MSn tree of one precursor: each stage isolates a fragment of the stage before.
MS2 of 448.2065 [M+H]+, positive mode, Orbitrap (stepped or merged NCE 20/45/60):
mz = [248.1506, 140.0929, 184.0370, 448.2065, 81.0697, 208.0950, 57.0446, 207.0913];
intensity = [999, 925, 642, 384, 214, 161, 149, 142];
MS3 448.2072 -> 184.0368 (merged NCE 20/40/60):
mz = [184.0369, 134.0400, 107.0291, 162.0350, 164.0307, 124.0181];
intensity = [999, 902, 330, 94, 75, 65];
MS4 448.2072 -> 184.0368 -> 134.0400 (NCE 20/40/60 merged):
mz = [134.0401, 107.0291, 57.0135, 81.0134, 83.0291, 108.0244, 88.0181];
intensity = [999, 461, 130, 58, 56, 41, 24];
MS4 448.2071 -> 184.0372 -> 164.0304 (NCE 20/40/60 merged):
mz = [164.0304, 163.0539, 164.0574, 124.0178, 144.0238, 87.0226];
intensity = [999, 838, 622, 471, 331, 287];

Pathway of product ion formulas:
C21H25F3N7O+ -(C12H20N6O)-> C9H5F3N+ -(CF2)-> C8H5FN+
C21H25F3N7O+ -(C12H20N6O)-> C9H5F3N+ -(FH)-> C9H4F2N+
1. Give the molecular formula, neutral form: C21H24F3N7O
2. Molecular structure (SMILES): CNc1nc(C)nc(NC2CCCC(C(=O)NCc3ccc(C#N)cc3C(F)(F)F)C2)n1
